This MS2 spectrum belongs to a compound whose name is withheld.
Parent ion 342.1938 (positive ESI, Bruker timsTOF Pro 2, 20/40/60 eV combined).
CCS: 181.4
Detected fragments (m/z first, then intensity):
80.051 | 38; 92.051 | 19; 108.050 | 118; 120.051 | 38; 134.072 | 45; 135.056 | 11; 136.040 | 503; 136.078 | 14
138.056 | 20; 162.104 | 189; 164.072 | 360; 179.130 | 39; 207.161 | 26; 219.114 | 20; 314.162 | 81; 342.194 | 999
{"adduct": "[M+H]+", "neutral_losses": "C2H4 (ethylene) to 314.162", "formula": "C18H23N5O2", "smiles": "CCOc1nc(C)ccc1C(=O)NC1CCCN(c2cccnn2)C1"}
